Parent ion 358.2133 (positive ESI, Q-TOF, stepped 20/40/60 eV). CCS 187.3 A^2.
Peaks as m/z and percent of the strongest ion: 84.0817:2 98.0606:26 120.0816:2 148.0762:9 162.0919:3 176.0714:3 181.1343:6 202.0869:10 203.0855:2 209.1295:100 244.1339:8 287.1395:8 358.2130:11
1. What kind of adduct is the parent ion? [M+H]+
2. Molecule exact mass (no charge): 357.2052
3. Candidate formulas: C20H27N3O3 (+2.2 ppm), C20H27F4N (-5.4 ppm), C15H33FNO5P (-5.6 ppm); 41 CHNOPSFCl formulas within 10 ppm
4. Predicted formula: C20H27N3O3
5. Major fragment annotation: 209.1295 C11H17N2O2+, 202.0869 C12H12NO2+, 98.0606 C5H8NO+
6. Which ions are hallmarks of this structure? 84.0817 = tetrahydropyridinium (piperidine type)
7. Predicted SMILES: Cc1ccc2c(c1)OCCN2C(=O)C1CCCN(C(=O)N2CCCC2)C1
